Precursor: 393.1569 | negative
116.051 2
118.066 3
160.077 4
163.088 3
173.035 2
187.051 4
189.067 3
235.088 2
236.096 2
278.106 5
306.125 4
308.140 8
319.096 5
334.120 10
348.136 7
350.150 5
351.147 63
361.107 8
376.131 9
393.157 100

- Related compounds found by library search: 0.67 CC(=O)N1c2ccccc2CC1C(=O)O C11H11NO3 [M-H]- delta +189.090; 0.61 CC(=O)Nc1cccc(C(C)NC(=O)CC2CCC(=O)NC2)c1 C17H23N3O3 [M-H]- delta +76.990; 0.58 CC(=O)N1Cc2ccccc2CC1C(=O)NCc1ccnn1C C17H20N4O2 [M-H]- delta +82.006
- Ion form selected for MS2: [M-H]-
- what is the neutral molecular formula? C21H22N4O4
- Annotated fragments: 376.131 C21H18N3O4-; 361.107 C20H15N3O4-; 351.147 C19H19N4O3-; 334.120 C19H16N3O3-; 308.140 C18H18N3O2-
- Give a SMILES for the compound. CC(=O)N1CCc2cc(C(=O)Nc3cccc(C(=O)N(C)CC(N)=O)c3)ccc21
- Instrument: Bruker timsTOF Pro 2
- Collision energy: stepped 20/40/60 eV
- Collision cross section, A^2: 202.6
